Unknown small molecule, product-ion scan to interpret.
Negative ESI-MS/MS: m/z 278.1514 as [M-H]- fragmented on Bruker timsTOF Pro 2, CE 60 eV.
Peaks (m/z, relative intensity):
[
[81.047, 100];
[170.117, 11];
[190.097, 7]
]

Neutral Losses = C4H8O2 (C4H8O2) to 190.097
Formula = C14H21N3O3
Smiles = Cc1nc(C(=O)N2CCCC(C(C)(C)C(=O)O)C2)c[nH]1
